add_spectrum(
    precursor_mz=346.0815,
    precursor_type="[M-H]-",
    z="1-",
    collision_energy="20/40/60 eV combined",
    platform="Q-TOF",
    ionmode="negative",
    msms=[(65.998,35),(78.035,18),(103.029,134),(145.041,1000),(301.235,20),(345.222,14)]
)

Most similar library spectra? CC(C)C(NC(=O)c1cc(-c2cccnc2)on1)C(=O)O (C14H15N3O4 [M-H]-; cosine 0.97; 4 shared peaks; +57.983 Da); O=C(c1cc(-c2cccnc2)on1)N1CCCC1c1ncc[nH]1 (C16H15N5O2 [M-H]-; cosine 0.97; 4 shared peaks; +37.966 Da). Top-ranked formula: C17H12F3N3O2. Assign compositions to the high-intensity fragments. 145.041 C8H5N2O-, 65.998 C3NO-. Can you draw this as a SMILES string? Cc1cc(NC(=O)c2cc(-c3cccnc3)on2)cc(C(F)(F)F)c1. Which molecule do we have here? N-[3-methyl-5-(trifluoromethyl)phenyl]-5-(pyridin-3-yl)-1,2-oxazole-3-carboxamide.
